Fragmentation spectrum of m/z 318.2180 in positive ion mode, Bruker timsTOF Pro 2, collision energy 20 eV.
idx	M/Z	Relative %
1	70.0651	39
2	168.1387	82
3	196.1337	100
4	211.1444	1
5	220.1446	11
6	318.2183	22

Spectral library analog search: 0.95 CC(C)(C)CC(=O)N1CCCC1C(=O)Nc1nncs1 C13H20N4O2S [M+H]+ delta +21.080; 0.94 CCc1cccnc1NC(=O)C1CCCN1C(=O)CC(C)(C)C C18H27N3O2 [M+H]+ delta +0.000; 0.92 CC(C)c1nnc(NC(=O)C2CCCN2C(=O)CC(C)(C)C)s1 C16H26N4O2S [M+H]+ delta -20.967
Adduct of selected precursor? [M+H]+
Neutral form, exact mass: 317.2103
Formula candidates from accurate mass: C11H27N9S (-0.9 ppm), C18H27N3O2 (+1.2 ppm), C16H26F3N3 (+9.0 ppm); 12 CHNOPSFCl formulas within 10 ppm
Q: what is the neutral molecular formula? C18H27N3O2
Which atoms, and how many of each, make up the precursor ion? C18H28N3O2+
Annotate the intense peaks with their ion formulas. 220.1446 C12H18N3O+; 196.1337 C11H18NO2+; 168.1387 C10H18NO+; 70.0651 C4H8N+
Annotation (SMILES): C(C(=O)N1CCCC1C(=O)N(C)Cc1cccnc1)C(C)(C)C
